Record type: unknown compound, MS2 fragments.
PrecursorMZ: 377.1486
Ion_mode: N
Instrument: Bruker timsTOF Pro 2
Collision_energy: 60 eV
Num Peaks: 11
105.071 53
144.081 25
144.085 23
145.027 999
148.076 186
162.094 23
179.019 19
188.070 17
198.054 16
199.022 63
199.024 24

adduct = [M-H]-
neutral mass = 378.1555
precursor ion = C20H20F3N2O2-
fragments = 148.076 C9H10NO-; 145.027 C7H4F3-; 105.071 C8H9-
formula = C20H21F3N2O2
rdbe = 10
groups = amide; benzene ring; trifluoromethyl
smiles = Cc1cc(C)cc(C(=O)NCC(=O)NC(C)c2cccc(C(F)(F)F)c2)c1
